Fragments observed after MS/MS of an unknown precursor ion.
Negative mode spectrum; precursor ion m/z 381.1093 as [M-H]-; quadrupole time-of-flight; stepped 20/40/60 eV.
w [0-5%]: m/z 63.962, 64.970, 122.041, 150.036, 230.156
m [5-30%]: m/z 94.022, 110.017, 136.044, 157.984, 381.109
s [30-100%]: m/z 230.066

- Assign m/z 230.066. C10H13FNO2S-
- Neutral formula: C18H20F2N2O3S
- Identify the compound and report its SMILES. CCN(CC)S(=O)(=O)c1ccc(F)c(C(=O)NCc2ccc(F)cc2)c1
